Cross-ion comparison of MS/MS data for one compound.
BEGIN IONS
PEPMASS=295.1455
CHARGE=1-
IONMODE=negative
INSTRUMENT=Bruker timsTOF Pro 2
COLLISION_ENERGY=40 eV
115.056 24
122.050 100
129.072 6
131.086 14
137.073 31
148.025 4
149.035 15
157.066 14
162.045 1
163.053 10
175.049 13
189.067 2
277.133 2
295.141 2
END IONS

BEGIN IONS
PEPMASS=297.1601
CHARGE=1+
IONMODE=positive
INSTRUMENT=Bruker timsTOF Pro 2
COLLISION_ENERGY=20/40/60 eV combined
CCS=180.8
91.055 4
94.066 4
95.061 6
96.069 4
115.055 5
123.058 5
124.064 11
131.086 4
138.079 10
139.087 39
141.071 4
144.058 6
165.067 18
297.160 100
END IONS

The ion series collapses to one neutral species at 296.1528 from 295.1455 as [M-H]-, 296.1528 from 297.1601 as [M+H]+.
FORMULA: C18H20N2O2
FRAGMENTS: from the [M-H]- precursor, 157.066 C11H9O-, 149.035 C7H5N2O2-, 137.073 C7H9N2O-, 122.050 C6H6N2O-, 115.056 C9H7-
SMILES: Cc1cc(=O)n(C)cc1NC(=O)C1CC1c1ccccc1C
